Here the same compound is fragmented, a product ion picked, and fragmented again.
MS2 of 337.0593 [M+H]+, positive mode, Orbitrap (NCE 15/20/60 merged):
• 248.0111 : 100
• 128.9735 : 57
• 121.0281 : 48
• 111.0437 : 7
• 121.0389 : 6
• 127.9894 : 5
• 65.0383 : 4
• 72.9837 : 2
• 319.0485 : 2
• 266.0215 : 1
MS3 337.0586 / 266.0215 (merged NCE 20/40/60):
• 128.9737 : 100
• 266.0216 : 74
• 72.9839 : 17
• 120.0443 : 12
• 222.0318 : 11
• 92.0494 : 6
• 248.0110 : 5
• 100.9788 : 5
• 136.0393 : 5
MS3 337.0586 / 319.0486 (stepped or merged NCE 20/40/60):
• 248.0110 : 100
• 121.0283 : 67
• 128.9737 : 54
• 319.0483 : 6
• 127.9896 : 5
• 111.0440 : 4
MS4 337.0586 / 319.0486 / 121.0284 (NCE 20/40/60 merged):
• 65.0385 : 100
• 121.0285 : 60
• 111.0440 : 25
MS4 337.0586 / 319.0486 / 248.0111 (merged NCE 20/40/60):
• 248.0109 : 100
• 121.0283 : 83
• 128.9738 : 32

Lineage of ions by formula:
C15H14ClN2O5+, minus H2O gives C15H12ClN2O4+, minus C3H5NO gives C12H7ClNO3+
{"formula": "C15H13ClN2O5", "smiles": "O=C(O)CCNC(=O)c1ccc(NC(=O)c2ccc(Cl)o2)cc1"}
